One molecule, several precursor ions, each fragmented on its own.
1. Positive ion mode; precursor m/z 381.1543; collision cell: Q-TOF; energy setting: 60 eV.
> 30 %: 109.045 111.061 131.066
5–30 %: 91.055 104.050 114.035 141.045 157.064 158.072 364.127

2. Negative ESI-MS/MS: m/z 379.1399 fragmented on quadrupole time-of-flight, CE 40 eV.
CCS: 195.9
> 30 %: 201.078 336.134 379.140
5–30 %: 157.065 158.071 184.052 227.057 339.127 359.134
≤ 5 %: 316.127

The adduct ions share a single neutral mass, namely 380.1470 from 381.1543 as [M+H]+; 380.1472 from 379.1399 as [M-H]-.
Question: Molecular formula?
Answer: C18H19F3N4O2
Question: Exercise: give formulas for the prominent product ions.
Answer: from the [M+H]+ precursor, 158.072 C9H8N3+; 157.064 C11H9O+; 141.045 C9H5N2+; 131.066 C7H9F2+; 111.061 C7H8F+
Question: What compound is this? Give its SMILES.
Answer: NC(=O)c1ccn(-c2ccc(NC(=O)C3CCC(C(F)(F)F)CC3)cc2)n1
